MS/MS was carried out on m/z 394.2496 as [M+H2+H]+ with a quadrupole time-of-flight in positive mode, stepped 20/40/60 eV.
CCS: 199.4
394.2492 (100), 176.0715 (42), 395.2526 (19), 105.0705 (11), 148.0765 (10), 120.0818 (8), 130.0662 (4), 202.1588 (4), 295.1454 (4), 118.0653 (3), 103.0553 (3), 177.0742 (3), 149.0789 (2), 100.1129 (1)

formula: C24H29N3O2
groups: amide; lactam; tertiary amine; benzene ring; piperidine
smiles: N(Cc1ccccc1CN1CCC(C)CC1)C(=O)C1CC(=O)Nc2ccccc21
